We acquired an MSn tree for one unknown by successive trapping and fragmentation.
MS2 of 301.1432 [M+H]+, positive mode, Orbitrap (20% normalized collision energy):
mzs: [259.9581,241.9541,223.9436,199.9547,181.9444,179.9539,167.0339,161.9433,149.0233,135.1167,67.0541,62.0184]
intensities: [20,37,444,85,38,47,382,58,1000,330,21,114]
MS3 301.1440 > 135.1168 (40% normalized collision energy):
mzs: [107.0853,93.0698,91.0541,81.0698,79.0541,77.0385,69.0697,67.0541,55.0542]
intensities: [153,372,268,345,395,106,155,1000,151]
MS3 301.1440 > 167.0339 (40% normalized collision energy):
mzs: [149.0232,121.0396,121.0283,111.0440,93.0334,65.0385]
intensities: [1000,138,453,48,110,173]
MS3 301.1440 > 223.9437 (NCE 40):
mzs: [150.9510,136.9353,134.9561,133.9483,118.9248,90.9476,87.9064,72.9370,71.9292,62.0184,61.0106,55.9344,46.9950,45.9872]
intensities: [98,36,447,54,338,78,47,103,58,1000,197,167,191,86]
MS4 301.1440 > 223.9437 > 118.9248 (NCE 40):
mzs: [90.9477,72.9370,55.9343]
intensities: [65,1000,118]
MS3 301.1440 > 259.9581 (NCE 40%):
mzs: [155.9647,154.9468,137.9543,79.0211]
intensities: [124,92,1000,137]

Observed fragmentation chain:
C18H21O4+ -(C8H6O4)-> C10H15+
C18H21O4+ -(C10H14)-> C8H7O4+
1. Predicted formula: C18H20O4
2. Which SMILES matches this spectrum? O=C(O)c1ccccc1C(=O)OC1CC2CC1C1CCCC21
